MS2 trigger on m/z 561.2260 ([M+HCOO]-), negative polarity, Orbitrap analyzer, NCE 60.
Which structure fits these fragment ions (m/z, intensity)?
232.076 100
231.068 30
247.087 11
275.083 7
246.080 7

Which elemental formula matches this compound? C31H28N6O2. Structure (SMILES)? Cn1cnc(Cn2ccc3ccc(CNCc4[nH]c5ccccc5c4C4NC(=O)c5ccc(O)cc54)cc32)c1.
